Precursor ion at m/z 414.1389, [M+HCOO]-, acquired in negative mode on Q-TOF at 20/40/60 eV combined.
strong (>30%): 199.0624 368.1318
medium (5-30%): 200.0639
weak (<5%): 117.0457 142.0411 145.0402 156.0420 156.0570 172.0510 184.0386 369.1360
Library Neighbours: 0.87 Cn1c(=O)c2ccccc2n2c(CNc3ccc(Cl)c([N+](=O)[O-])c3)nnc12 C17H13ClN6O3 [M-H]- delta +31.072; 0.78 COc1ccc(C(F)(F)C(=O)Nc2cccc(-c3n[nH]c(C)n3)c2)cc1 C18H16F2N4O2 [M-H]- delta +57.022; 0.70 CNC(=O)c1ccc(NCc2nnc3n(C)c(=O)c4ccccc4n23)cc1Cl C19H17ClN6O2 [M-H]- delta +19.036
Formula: C19H17F2N5O
Name: 1-({[3-(1,1-difluoroethyl)phenyl]amino}methyl)-4-methyl-4H,5H-[1,2,4]triazolo[4,3-a]quinazolin-5-one
Smiles: Cn1c(=O)c2ccccc2n2c(CNc3cccc(C(C)(F)F)c3)nnc12
